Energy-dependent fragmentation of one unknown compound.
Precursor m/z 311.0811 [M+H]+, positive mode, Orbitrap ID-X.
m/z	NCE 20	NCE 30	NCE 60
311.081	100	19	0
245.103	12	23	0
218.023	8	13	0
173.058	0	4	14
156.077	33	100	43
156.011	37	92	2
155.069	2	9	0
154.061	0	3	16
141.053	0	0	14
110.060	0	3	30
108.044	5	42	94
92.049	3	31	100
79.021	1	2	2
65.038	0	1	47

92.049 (C6H6N+) becomes the base peak at high energy, while 311.081 (C12H15N4O4S+) holds that role at low energy.
- Main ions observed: 218.023 C6H8N3O4S+, 156.077 C6H10N3O2+, 156.011 C6H6NO2S+, 154.061 C6H8N3O2+, 141.053 C5H7N3O2+, 92.049 C6H6N+
- Give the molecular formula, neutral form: C12H14N4O4S
- Which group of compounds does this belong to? Benzene and substituted derivatives / Benzenesulfonamides
- Structure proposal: COc1cc(NS(=O)(=O)c2ccc(N)cc2)nc(OC)n1
- What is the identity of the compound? sulfadimethoxine
